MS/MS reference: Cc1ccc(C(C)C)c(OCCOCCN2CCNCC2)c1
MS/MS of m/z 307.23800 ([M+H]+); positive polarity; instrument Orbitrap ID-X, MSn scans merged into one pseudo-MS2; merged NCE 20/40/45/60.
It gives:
307.23789, 100 C18H31N2O2+
113.10712, 69 C6H13N2+
84.08044, 19 C5H10N+
56.04927, 15 C3H6N+
58.06486, 9 C3H8N+
172.08685, 8
70.06489, 7 C4H8N+
84.06789, 6 C4H8N2+
42.03379, 4 C2H4N+
121.03951, 3
